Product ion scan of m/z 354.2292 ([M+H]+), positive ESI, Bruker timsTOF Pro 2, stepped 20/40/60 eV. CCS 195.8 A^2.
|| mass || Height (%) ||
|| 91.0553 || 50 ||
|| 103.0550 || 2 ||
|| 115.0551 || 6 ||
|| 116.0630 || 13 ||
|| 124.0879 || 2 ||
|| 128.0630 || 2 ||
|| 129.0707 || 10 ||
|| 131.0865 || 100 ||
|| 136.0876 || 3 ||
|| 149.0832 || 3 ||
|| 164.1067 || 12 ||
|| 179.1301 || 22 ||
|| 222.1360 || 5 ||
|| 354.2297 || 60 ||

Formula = C20H27N5O
Groups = amide; tertiary amine; benzene ring; piperazine; pyrazole
Smiles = Cc1cc(N2CCN(CC(=O)NC(c3ccccc3)C3CC3)CC2)n[nH]1
